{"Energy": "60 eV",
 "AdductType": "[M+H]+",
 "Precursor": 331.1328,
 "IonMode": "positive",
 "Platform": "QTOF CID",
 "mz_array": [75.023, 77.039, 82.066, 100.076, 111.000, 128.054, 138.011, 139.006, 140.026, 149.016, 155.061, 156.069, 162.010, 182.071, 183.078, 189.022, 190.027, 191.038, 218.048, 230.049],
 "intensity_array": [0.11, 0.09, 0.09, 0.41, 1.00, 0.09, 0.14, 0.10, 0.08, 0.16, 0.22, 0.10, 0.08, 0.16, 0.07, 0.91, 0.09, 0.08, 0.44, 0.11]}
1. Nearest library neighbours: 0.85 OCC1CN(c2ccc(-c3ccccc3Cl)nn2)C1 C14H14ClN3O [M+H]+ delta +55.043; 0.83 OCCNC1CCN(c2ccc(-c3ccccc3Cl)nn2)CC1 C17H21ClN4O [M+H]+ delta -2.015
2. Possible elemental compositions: C20H20F2S (+0.4 ppm), C17H19ClN4O (+2.4 ppm), C16H20F2O5 (-7.1 ppm), C14H23ClN4OS (-7.8 ppm), C11H24Cl2N4O3 (+9.0 ppm); 64 CHNOPSFCl formulas within 10 ppm
3. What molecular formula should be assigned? C17H19ClN4O
4. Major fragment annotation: 218.048 C11H9ClN3+; 189.022 C10H6ClN2+; 111.000 C6H4Cl+
5. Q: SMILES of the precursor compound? OC1CCN(C2CN(c3ccc(-c4ccccc4Cl)nn3)C2)C1
